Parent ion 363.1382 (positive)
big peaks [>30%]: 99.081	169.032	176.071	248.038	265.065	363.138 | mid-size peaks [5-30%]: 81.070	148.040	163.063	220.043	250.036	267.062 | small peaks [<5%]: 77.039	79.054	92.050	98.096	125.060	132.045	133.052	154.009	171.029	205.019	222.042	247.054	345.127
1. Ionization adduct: [M+H]+
2. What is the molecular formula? C18H22N2O4S
3. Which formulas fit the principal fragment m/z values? 265.065 C12H13N2O3S+; 248.038 C12H10NO3S+; 220.043 C11H10NO2S+; 99.081 C6H11O+; 81.070 C6H9+
4. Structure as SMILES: s1cc(C(=O)NCC2(C)CCCO2)nc1-c1ccc(OC)c(OC)c1
5. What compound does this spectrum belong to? 2-(3,4-dimethoxyphenyl)-N-[(2-methyloxolan-2-yl)methyl]-1,3-thiazole-4-carboxamide
6. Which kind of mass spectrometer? Bruker timsTOF Pro 2
7. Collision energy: 20/40/60 eV combined
8. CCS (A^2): 192.2
